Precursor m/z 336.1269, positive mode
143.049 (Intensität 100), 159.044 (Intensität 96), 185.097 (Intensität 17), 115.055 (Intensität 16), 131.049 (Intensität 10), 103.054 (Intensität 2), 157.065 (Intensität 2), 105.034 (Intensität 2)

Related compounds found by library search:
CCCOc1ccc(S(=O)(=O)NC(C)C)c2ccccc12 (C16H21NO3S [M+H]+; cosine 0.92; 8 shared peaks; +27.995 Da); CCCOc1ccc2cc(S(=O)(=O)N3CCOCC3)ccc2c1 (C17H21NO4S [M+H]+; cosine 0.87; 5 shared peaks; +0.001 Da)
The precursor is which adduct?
[M+H]+
Which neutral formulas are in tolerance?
C16H19FN3O2P (-0.8 ppm), C17H21NO4S (+1.5 ppm), C10H15F6N5O (+4.6 ppm); 59 CHNOPSFCl formulas within 10 ppm
Determine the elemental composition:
C17H21NO4S
Note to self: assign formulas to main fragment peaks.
185.097 C13H13O+; 143.049 C10H7O+; 115.055 C9H7+
Functional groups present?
sulfonamide; benzene ring; morpholine
What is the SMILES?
CCCOc1ccc(S(=O)(=O)N2CCOCC2)c2ccccc12
Which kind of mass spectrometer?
Bruker timsTOF Pro 2
Collision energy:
40 eV
CCS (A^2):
174.9
